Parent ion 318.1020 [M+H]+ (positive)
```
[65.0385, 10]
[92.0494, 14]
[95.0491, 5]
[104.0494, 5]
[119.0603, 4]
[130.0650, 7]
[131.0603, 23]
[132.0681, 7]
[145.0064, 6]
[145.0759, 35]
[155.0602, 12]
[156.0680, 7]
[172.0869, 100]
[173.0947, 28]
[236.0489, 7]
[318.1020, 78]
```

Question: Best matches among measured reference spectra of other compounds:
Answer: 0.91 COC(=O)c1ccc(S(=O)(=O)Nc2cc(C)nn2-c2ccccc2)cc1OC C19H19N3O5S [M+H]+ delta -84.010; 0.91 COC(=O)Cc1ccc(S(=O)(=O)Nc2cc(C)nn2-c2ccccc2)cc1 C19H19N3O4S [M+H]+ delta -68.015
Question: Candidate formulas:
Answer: C14H15N5O2S (+0.2 ppm), C9H18F2N3O5P (-1.5 ppm), C11H13F2N5O4 (+3.7 ppm), C11H13F6N3O (-4.9 ppm); 28 CHNOPSFCl formulas within 5 ppm
Question: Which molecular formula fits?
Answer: C14H15N5O2S
Question: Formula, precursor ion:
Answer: C14H16N5O2S+
Question: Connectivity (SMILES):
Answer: Cc1cc(NS(=O)(=O)c2cnn(C)c2)n(-c2ccccc2)n1
Question: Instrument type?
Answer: Orbitrap ID-X, MSn scans merged into one pseudo-MS2
Question: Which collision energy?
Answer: merged NCE 20/30/40/45/60
